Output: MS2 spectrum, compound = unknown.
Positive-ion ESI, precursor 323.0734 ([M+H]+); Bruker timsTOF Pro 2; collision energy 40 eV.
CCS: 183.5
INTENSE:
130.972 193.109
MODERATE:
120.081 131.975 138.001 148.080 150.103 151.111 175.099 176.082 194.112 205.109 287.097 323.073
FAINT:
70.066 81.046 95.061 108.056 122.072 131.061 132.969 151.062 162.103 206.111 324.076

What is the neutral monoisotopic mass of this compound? 322.0655. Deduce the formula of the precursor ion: C14H16ClN4OS+. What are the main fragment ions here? 205.109 C10H13N4O+; 193.109 C9H13N4O+; 130.972 C5H4ClS+. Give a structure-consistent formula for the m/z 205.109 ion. C10H13N4O+. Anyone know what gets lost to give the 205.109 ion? C4H3ClS. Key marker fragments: 70.066 = pyrrolinium (proline/pyrrolidine immonium). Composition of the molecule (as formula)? C14H15ClN4OS. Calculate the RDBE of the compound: 9. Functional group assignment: amide, aniline nitrogen, pyrrolidine, thiophene, aryl chloride. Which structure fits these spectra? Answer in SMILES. O=C(NCc1ccc(Cl)s1)c1ccc(N2CCCC2)nn1. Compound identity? N-[(5-chlorothiophen-2-yl)methyl]-6-(pyrrolidin-1-yl)pyridazine-3-carboxamide.
